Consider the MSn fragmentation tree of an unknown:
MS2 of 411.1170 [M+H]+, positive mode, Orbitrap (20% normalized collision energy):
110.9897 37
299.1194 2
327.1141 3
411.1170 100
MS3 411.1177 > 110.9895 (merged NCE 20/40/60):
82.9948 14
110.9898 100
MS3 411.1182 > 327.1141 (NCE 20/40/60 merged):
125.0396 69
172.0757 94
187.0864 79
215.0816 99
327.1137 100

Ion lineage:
C22H20FN2O3S+ -(C17H17FN2O2)-> C5H3OS+
C22H20FN2O3S+ -(C4H4S)-> C18H16FN2O3+
So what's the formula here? C22H19FN2O3S. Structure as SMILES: O=C(COc1ccccc1F)Nc1ccc2c(c1)CN(C(=O)c1cccs1)CC2.
